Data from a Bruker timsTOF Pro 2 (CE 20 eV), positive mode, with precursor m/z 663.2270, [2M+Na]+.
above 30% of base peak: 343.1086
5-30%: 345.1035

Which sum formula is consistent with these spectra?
C16H20N2O3S
What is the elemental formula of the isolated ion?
C32H40N4NaO6S2+
Major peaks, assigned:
343.1086 C16H20N2NaO3S+
